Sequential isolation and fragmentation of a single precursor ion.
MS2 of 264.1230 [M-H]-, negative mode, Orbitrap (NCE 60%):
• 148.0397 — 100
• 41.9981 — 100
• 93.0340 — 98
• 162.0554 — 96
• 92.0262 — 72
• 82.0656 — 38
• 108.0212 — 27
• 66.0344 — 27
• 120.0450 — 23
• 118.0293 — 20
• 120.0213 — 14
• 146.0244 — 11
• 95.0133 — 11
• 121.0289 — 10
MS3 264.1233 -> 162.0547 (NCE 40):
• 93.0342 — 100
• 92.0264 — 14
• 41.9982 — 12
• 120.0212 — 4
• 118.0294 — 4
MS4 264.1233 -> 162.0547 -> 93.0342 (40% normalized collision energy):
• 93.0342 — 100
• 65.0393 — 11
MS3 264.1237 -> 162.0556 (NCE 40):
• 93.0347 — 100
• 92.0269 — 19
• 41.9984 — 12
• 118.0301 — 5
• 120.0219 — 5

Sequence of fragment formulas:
C14H18NO4- -(C5H10O2)-> C9H8NO2-
Formula: C14H19NO4
Class: Amino acids, peptides, and analogues
Smiles: COc1ccc(C(=O)NC(CC(C)C)C(=O)O)cc1
